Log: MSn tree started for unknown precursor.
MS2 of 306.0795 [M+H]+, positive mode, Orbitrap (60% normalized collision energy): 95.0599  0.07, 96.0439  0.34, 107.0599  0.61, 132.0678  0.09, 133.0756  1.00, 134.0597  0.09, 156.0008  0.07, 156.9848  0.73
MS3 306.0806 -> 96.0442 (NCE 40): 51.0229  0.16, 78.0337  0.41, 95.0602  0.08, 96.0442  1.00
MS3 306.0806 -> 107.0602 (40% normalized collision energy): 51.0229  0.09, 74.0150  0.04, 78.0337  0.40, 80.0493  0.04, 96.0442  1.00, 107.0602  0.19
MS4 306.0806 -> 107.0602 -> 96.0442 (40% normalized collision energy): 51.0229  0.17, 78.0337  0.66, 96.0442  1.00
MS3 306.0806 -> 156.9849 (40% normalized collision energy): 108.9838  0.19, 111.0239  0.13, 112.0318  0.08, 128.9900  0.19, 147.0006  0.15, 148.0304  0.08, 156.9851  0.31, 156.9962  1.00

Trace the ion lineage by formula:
C15H14ClFN3O+ -(C9H7ClFNO)-> C6H7N2+
C15H14ClFN3O+ -(C8H11N3)-> C7H3ClFO+
Q: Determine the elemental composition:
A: C15H13ClFN3O
Q: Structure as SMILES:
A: O=C(NC1CN(c2ccccn2)C1)c1ccc(F)cc1Cl
